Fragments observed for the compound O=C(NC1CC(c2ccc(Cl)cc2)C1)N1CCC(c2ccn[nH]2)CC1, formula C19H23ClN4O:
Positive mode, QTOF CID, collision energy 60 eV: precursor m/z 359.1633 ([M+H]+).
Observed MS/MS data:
81.0453 999 C4H5N2+
135.0920 926 C8H11N2+
95.0623 432 C5H7N2+
107.0609 380 C6H7N2+
150.1032 319 C8H12N3+
80.0502 224 C5H6N+
108.0814 214 C7H10N+
152.1187 207 C8H14N3+
93.0579 153 C6H7N+
121.0763 147 C7H9N2+
120.0684 125 C7H8N2+
119.0608 115 C7H7N2+
133.0766 110 C8H9N2+
94.0653 110 C6H8N+
109.0765 98 C6H9N2+
129.0703 89 C10H9+
130.0780 83 C10H10+
125.0156 77 C7H6Cl+
91.0547 75 C7H7+
178.0981 70 C9H12N3O+
